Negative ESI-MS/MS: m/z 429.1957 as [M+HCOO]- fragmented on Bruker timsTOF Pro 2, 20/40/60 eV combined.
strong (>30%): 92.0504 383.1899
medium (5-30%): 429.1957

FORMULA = C21H28N4OS
SMILES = O=C(Nc1ccccc1)NC1CCN(Cc2cnc(C3CCCC3)s2)CC1
NAME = 3-{1-[(2-cyclopentyl-1,3-thiazol-5-yl)methyl]piperidin-4-yl}-1-phenylurea
